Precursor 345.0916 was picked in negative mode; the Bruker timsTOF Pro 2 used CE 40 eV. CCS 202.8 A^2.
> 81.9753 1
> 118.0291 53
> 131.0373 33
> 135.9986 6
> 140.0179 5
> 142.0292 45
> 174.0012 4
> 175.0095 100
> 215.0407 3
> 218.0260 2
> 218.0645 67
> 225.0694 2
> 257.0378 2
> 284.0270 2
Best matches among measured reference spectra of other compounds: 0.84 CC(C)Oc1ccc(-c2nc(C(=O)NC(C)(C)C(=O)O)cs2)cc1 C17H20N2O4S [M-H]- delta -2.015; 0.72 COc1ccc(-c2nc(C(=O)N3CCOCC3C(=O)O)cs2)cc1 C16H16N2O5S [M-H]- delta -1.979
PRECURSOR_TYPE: [M-H]-
Neutral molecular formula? C17H18N2O4S
Structure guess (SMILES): CC(C)Oc1ccc(-c2nc(C(=O)NC3(C(=O)O)CC3)cs2)cc1
